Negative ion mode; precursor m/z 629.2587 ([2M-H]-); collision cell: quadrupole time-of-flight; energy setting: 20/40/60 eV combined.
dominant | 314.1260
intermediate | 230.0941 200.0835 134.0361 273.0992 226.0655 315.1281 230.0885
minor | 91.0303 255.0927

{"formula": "C15H17N5O3", "fragments": "314.1260 C15H16N5O3-; 273.0992 C13H13N4O3-; 230.0941 C12H12N3O2-; 200.0835 C11H10N3O-; 134.0361 C6H4N3O-", "name": "4-cyano-N-[(3-methyl-1,2,4-oxadiazol-5-yl)(oxan-4-yl)methyl]-1H-pyrrole-2-carboxamide", "smiles": "Cc1noc(C(NC(=O)c2cc(C#N)c[nH]2)C2CCOCC2)n1"}
